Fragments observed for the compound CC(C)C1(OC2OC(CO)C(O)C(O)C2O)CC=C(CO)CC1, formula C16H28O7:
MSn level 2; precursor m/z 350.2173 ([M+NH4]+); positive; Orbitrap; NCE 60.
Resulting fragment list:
135.1167; 28 [C10H15+] | 107.0853; 72 [C8H11+] | 93.0697; 100 [C7H9+] | 91.0540; 16 [C7H7+] | 85.0282; 51 [C4H5O2+] |
79.0540; 96 [C6H7+] | 69.0696; 31 [C5H9+] | 69.0333; 14 [C4H5O+]
